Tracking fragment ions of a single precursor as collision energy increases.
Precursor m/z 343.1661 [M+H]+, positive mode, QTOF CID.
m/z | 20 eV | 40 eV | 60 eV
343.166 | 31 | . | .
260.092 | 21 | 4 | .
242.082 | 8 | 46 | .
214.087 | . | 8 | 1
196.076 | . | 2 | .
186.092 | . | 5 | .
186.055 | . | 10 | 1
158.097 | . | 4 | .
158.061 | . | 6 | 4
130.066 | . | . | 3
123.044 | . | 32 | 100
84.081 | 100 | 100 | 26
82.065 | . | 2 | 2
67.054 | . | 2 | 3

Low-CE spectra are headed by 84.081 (C5H10N+); high-CE spectra are headed by 123.044 (C7H7O2+).
formula: C19H22N2O4
smiles: CCc1ccc(C(=O)Nc2cccc(C(=O)OC3CCNCC3)c2)o1
